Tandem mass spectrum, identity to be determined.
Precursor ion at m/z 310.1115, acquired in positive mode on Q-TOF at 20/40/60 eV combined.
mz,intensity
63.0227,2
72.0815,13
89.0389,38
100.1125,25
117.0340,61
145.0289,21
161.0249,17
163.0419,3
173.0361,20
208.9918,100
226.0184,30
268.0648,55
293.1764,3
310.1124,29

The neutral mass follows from [M+H]+ as 310.1115 - 1.0073 = 309.1042 Da.
Accurate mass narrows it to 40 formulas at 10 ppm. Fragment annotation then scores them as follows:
C14H17FN3O2P -0.1 ppm, 81%
C15H19NO4S +2.4 ppm, 93%
C18H16ClN3 +3.1 ppm, 84%
C8H14ClF2N9 +4.4 ppm, 89%
Best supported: C15H19NO4S, mass error +2.4 ppm, RDBE 7.
Interpretation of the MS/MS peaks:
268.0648 C12H14NO4S+, loss of propene (C3H6)
226.0184 C9H8NO4S+, loss of C6H12
208.9918 C9H5O4S+, loss of C6H15N
117.0340 C8H5O+, loss of C7H15NO3S
100.1125 C6H14N+, loss of C9H6O4S
Annotation: CCCN(CCC)S(=O)(=O)c1ccc2oc(=O)ccc2c1, C15H19NO4S
